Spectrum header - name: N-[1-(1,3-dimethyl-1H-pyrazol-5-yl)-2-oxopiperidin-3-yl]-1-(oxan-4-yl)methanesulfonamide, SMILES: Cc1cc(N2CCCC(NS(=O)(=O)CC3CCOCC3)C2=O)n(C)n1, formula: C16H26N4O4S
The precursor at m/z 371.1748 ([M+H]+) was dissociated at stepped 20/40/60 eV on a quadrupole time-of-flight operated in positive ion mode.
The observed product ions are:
81.070=6
110.075=6
112.088=5
113.072=8
123.092=5
124.088=35
136.088=7
137.095=6
138.067=5
163.043=10
164.119=27
179.130=5
207.125=6
209.140=7
221.140=6
371.176=100
